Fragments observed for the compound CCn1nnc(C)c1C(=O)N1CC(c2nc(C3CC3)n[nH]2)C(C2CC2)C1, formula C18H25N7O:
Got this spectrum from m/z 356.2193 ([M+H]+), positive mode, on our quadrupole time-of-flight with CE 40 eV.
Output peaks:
tall | 82.0296 84.0452 110.0605 110.0723 188.1188 190.1349 202.1344 217.1458
Collision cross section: 190.8
